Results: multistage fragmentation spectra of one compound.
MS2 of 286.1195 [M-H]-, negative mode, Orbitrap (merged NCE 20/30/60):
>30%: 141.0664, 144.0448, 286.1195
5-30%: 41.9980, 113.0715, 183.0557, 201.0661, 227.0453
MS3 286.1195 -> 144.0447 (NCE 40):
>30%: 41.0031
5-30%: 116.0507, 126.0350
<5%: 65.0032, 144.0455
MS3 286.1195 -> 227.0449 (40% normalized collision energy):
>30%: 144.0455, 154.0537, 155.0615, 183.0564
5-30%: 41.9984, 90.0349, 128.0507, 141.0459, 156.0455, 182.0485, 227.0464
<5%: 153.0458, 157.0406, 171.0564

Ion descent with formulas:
C15H16N3O3- -(C6H10N2O2)-> C9H6NO-
C15H16N3O3- -(C3H9N)-> C12H7N2O3-
FORMULA	C15H17N3O3
SMILES	CC(C)NC(=O)CNC(=O)c1ccnc(-c2ccco2)c1
